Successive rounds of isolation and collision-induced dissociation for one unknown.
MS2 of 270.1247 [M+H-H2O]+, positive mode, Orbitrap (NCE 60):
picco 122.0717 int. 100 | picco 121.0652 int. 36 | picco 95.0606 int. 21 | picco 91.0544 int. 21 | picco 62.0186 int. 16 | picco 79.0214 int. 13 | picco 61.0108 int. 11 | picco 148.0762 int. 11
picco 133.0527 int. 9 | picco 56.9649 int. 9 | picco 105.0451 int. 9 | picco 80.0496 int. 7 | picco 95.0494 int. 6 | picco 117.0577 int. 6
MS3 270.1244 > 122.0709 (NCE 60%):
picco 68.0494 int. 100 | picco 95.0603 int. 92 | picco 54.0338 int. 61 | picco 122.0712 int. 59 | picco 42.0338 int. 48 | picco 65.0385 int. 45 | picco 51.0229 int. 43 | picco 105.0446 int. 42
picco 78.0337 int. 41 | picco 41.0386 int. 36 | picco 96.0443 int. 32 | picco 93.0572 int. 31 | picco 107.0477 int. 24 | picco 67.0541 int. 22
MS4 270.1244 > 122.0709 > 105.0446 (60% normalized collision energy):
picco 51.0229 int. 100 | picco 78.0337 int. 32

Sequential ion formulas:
C15H16N3O2+ -(C9H8O2)-> C6H8N3+ -(H3N)-> C6H5N2+
- Which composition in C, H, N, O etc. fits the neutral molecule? C15H17N3O3
- Compound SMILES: COc1cccc(C(O)C(=O)N2CCc3cn[nH]c3C2)c1
